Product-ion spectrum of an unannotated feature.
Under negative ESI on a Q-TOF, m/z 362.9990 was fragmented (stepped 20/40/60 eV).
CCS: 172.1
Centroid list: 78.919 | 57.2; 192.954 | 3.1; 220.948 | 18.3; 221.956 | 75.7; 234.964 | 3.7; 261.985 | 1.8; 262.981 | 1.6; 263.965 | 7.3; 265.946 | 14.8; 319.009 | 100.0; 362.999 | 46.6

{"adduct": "[M-H]-", "fragments": "319.009 C14H12BrN2O2-; 263.965 C11H7BrNO2-; 221.956 C9H5BrNO-; 192.954 C8H4BrN-; 78.919 Br-", "diagnostic_ions": "78.919 = bromide", "formula": "C15H13BrN2O4", "rdbe": "10", "groups": "carboxylic acid; amide; benzene ring; pyridine; aryl bromide", "smiles": "O=C(O)CN(C(=O)c1cc(=O)c2cc(Br)ccc2[nH]1)C1CC1"}
